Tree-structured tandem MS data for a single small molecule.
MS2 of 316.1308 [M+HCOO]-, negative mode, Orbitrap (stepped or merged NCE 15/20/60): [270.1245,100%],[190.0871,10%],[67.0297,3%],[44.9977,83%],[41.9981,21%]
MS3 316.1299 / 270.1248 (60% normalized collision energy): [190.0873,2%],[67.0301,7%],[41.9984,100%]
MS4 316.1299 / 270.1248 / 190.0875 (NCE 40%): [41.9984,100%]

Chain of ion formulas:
C16H18N3O4-, minus CH2O2 gives C15H16N3O2-, minus C4H4N2 gives C11H12NO2-
Q: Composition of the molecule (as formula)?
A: C15H17N3O2
Q: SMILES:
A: CC1(C)COc2ccc(C(=O)NCc3ccn[nH]3)cc21
